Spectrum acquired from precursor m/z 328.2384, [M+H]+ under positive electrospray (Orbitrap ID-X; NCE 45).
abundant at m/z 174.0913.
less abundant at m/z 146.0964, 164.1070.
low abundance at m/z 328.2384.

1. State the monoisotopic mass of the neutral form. 327.2311
2. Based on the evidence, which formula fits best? C20H29N3O
3. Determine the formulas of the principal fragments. 174.0913 C11H12NO+, 164.1070 C10H14NO+, 146.0964 C10H12N+
4. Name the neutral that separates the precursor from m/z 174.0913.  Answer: C9H18N2
5. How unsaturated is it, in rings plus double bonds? 8
6. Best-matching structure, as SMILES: O=C(c1cccc(N2CCCC2)c1)N1CCCC(C2CCNC2)C1
